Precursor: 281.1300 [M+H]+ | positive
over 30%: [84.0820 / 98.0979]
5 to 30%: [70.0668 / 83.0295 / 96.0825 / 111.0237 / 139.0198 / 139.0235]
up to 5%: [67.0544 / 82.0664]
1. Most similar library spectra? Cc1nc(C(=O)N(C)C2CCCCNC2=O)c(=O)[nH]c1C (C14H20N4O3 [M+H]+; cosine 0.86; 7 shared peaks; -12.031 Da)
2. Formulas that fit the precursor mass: C14H17FN2O3 (+1.4 ppm), C9H21ClN6S (-3.5 ppm), C12H22FO4P (-4.5 ppm), C17H16N2O2 (+5.5 ppm), C22H16 (-8.8 ppm); 24 CHNOPSFCl formulas within 10 ppm
3. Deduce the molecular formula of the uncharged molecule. C14H17FN2O3
4. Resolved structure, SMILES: CN(C(=O)c1c(O)cccc1F)C1CCCCNC1=O
5. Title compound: 2-fluoro-6-hydroxy-N-methyl-N-(2-oxoazepan-3-yl)benzamide
6. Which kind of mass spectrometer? Bruker timsTOF Pro 2
7. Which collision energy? 60 eV
8. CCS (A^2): 158.7
